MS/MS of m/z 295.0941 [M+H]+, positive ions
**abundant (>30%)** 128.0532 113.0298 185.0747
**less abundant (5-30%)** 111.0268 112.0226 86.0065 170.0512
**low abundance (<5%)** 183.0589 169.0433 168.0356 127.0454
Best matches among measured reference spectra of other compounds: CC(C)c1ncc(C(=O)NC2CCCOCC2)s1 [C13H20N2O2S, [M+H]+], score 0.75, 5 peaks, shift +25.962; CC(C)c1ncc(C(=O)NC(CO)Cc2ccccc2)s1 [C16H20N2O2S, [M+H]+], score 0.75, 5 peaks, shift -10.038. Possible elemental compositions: C7H15F4N4O2P (-0.2 ppm), C8H15ClF4N4O (-0.8 ppm), C14H18N2OS2 (+2.6 ppm), C18H14O4 (-8.1 ppm); 51 CHNOPSFCl formulas within 10 ppm. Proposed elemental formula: C14H18N2OS2. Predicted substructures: amide; thiophene; thiazole. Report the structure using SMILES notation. CC(C)c1ncc(C(=O)N(C)C(C)c2cccs2)s1. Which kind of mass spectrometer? Bruker timsTOF Pro 2. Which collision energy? 40 eV. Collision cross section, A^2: 170.8.
